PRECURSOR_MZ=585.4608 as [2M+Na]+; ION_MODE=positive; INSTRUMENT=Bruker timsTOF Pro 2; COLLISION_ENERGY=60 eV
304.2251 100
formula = C17H31NO2
fragments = 304.2251 C17H31NNaO2+
